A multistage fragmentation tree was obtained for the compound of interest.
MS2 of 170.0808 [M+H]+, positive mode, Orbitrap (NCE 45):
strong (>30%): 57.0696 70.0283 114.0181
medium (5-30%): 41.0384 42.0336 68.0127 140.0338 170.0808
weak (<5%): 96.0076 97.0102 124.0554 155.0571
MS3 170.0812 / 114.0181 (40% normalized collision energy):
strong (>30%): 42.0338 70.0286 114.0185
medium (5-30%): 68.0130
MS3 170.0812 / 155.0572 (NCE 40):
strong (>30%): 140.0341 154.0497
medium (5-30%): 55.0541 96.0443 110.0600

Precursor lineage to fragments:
C8H12NO3+, minus C4H8 gives C4H4NO3+
C8H12NO3+, minus CH3 gives C7H9NO3+
Predicted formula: C8H11NO3. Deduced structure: O=C(O)c1cnc(C(C)(C)C)o1.
